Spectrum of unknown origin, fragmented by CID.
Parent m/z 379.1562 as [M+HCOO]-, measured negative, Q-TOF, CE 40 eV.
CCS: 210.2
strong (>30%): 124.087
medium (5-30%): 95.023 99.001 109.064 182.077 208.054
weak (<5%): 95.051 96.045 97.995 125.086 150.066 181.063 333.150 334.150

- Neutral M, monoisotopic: 334.1576
- Composition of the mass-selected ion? C16H23N6O3S-
- Assigned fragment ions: 208.054 C9H10N3OS-; 182.077 C8H12N3S-; 150.066 C7H8N3O-; 124.087 C6H10N3-; 99.001 C3H3N2S-
- m/z 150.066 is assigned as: C7H8N3O-
- Precursor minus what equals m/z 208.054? C7H13N3O2
- Molecular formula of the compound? C15H22N6OS
- double_bond_equivalents: 8
- What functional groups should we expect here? urea, piperidine, pyrazole, thiazole
- Any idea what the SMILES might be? CCc1nn(C)cc1NC(=O)NC1CCN(c2nccs2)CC1
- Which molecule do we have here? 3-(3-ethyl-1-methyl-1H-pyrazol-4-yl)-1-[1-(1,3-thiazol-2-yl)piperidin-4-yl]urea
